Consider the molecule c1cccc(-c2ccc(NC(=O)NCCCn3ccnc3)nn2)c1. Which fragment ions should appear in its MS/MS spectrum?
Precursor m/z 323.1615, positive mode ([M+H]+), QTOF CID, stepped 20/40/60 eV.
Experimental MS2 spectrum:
323.1625, 0.023
255.1250, 0.129
198.0668, 0.190
172.0874, 0.466
155.0608, 0.069
152.0824, 1.000
126.1033, 0.070
84.0452, 0.029
77.0394, 0.047
69.0456, 0.079
